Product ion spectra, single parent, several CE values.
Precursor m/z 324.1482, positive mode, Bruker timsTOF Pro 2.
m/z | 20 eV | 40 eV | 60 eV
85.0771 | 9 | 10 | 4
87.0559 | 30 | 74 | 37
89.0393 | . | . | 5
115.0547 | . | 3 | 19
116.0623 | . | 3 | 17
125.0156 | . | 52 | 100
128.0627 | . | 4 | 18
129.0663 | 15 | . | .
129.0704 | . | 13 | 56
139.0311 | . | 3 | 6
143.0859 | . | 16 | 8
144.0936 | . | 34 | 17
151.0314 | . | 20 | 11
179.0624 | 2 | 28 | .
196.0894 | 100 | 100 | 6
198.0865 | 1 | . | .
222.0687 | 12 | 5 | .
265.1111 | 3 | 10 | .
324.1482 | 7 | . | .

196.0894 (C11H15ClN+) rules the low-energy spectrum, and 125.0156 (C7H6Cl+) rules the high-energy one.
{"adduct": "[M+H]+", "fragments": "265.1111 C14H18ClN2O+; 222.0687 C12H13ClNO+; 196.0894 C11H15ClN+; 179.0624 C11H12Cl+; 151.0314 C9H8Cl+; 144.0936 C11H12+; 143.0859 C11H11+; 129.0704 C10H9+", "formula": "C16H22ClN3O2", "smiles": "CC(=O)NCCNC(=O)N1CCC(c2ccc(Cl)cc2)CC1"}
